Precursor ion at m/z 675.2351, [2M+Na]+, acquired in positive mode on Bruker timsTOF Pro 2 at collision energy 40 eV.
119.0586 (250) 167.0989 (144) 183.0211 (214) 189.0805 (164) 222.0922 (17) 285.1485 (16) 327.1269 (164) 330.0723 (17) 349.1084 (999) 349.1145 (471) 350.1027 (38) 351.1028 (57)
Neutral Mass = 326.1213
Formula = C14H19FN4O2S
Precursor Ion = C28H38F2N8NaO4S2+
Smiles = S(=O)(=O)(Nc1c(F)cccc1NCCC)c1cn(C)c(C)n1
Name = N-[2-fluoro-6-(propylamino)phenyl]-1,2-dimethyl-1H-imidazole-4-sulfonamide
